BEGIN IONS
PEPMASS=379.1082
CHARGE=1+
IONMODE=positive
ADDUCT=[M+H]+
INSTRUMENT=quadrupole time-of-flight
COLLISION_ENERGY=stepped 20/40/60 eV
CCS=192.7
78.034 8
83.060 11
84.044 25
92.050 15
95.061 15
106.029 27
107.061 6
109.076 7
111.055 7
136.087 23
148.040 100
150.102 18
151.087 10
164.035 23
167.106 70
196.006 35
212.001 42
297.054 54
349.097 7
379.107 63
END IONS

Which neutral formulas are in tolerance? C16H18N4O5S (+3.0 ppm), C19H15ClN6O (+3.5 ppm), C9H21ClF2N8S2 (+5.8 ppm), C11H23ClN2O10 (-8.5 ppm); 153 CHNOPSFCl formulas within 10 ppm
Deduce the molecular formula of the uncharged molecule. C16H18N4O5S
Molecular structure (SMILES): n1cc(C2OCCC2NS(=O)(=O)c2ccc3c(c2)NC(=O)CO3)cn1C
